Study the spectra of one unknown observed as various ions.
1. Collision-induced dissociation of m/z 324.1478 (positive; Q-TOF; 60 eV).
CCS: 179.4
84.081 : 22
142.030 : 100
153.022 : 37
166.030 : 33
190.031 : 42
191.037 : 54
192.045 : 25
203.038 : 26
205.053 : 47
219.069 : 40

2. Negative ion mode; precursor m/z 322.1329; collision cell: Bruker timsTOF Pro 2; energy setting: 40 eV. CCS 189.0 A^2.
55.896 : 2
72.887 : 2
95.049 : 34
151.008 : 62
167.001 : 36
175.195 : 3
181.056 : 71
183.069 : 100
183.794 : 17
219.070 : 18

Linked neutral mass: 323.1405 from 324.1478 as [M+H]+, 323.1402 from 322.1329 as [M-H]-
Write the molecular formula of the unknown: C16H22ClN3O2
Major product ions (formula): from the [M+H]+ precursor, 219.069 C12H12ClN2+; 205.053 C11H10ClN2+; 191.037 C10H8ClN2+; 153.022 C7H6ClN2+; 142.030 C9H4NO+
Inferred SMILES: O=C1CCCCC(C(=O)Nc2cc(Cl)ccc2NCCC)N1
Putative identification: N-[5-chloro-2-(propylamino)phenyl]-7-oxoazepane-2-carboxamide
